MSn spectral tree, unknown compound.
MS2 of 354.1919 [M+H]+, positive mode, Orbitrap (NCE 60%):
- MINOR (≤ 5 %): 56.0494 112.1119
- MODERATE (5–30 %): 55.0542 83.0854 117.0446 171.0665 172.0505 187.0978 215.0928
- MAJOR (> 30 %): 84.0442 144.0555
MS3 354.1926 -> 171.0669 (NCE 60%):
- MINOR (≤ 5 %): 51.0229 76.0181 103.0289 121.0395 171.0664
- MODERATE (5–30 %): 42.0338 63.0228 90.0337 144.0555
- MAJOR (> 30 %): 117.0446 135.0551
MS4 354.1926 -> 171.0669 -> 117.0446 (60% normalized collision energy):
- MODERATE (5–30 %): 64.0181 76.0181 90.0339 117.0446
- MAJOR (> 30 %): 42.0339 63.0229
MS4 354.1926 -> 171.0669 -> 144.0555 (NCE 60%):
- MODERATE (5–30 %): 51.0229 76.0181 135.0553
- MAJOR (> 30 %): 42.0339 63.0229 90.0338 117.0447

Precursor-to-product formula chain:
C19H24N5O2+ -(C10H17NO2)-> C9H7N4+ -(C2H2N2)-> C7H5N2+
C19H24N5O2+ -(C10H17NO2)-> C9H7N4+ -(CHN)-> C8H6N3+
1. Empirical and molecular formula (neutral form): C19H23N5O2
2. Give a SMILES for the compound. O=C(NC1CCN(C2CCCCC2)C1=O)c1ccnc(-c2ncc[nH]2)c1
